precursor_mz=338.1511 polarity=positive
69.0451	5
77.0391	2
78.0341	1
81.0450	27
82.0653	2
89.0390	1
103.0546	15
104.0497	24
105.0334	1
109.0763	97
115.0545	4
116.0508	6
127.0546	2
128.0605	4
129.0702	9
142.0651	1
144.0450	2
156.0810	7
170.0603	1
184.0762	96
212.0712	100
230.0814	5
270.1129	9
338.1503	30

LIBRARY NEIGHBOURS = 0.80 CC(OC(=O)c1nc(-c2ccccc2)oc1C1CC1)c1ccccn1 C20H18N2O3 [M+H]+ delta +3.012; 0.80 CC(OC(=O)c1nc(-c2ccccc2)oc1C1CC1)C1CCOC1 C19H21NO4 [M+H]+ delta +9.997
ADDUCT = [M+H]+
NEUTRAL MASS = 337.1426
CANDIDATE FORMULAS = C12H24F4NO3P (+2.5 ppm), C11H23F4N3O2S (-2.6 ppm), C10H21FN7O3P (+3.2 ppm), C19H19N3O3 (+3.5 ppm); 48 CHNOPSFCl formulas within 10 ppm
FORMULA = C19H19N3O3
PRECURSOR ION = C19H20N3O3+
SMILES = CC(Cn1cccn1)OC(=O)c1nc(-c2ccccc2)oc1C1CC1
INSTRUMENT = Bruker timsTOF Pro 2
COLLISION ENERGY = stepped 20/40/60 eV
CCS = 180.6
